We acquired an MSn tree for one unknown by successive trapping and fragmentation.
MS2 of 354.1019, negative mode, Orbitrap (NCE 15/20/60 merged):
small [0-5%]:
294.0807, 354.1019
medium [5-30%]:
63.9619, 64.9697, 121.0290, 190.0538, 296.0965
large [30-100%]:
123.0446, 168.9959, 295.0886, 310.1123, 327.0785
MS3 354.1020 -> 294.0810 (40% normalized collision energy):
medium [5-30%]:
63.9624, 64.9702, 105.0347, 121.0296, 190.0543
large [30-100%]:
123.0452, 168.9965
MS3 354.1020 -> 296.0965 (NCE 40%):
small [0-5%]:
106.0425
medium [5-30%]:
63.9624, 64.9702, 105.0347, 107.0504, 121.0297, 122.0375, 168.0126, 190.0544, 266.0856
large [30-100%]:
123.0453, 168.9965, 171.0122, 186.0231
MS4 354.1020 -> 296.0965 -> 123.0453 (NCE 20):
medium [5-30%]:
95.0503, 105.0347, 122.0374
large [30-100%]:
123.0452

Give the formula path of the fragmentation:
C16H20NO6S- -(C2H4O2)-> C14H16NO4S-
C16H20NO6S- -(C2H2O2)-> C14H18NO4S- -(C7H11NO2S)-> C7H7O2-
ADDUCT	[M-H]-
FORMULA	C16H21NO6S
SMILES	COc1ccc(CC(=O)O)cc1S(=O)(=O)N1CCC2(CCO2)CC1
NAME	2-(4-methoxy-3-{1-oxa-7-azaspiro[3.5]nonane-7-sulfonyl}phenyl)acetic acid
